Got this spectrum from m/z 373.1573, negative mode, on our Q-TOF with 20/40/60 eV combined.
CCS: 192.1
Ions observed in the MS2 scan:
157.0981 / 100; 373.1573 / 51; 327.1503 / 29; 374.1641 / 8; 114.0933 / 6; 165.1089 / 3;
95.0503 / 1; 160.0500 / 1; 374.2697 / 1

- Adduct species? [M+HCOO]-
- So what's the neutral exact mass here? 328.1598
- Fragment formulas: 327.1503 C16H21F2N2O3-; 157.0981 C7H13N2O2-; 114.0933 C6H12NO-
- Identify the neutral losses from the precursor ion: CH2O2 (formic acid from the adduct) to 327.1503
- Candidate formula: C16H22F2N2O3
- What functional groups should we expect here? alcohol, urea, benzene ring
- Compound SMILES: O=C(NCCc1ccc(OC(F)F)cc1)NCC1CCCC1O
